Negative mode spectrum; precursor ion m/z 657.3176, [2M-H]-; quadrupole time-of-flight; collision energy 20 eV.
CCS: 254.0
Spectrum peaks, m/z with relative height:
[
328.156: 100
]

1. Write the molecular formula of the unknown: C19H23NO4
2. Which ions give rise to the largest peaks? 328.156 C19H22NO4-
3. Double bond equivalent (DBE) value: 9
